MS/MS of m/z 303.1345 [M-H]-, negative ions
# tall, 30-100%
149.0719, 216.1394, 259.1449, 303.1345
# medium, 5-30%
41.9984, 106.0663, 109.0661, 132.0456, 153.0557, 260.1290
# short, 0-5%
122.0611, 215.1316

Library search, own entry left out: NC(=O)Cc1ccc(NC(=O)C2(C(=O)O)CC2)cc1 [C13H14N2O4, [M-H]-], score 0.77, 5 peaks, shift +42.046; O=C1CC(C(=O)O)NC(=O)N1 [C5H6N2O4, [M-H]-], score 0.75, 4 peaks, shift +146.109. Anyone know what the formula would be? C16H20N2O4. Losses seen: CO2 (carbon dioxide) to 259.1449. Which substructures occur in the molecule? carboxylic acid; amide; benzene ring. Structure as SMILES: NC(=O)Cc1ccc(NC(=O)C2CCCC(C(=O)O)C2)cc1. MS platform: Orbitrap ID-X, MSn scans merged into one pseudo-MS2. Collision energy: NCE 20/30/40/60 merged.
